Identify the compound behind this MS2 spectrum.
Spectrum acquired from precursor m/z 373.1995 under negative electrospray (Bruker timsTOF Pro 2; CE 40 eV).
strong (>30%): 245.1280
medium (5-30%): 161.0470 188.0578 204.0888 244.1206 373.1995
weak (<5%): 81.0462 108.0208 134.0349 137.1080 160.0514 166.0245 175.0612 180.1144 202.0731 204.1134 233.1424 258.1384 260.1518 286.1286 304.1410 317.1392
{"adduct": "[M-H]-", "precursor_ion": "C18H25N6O3-", "fragments": "317.1392 C14H17N6O3-, 286.1286 C14H16N5O2-, 244.1206 C12H14N5O-, 204.0888 C9H10N5O-, 188.0578 C8H6N5O-, 161.0470 C7H5N4O-, 160.0514 C8H6N3O-", "neutral_losses": "C4H8 (butene) to 317.1392; C4H9NO (morpholine) to 286.1286", "formula": "C18H26N6O3", "rdbe": "9", "smiles": "Cc1nn(C(C)(C)C)cc1C(=O)Nc1cnn(CC(=O)N2CCOCC2)c1"}
